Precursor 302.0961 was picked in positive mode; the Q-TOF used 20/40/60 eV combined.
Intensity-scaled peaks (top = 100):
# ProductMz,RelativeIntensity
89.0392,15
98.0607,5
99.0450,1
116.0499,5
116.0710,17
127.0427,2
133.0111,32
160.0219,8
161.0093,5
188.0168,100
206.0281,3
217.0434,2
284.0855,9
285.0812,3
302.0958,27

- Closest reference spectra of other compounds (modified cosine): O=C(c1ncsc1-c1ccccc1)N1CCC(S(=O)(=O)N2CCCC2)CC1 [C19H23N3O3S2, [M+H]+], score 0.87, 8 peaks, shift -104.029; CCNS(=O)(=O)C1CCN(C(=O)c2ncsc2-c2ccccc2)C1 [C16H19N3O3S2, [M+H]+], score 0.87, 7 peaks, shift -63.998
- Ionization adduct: [M+H]+
- Determine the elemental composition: C15H15N3O2S
- Losses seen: H2O (water) to 284.0855
- Annotated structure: NC(=O)CC1CN(C(=O)c2ncsc2-c2ccccc2)C1
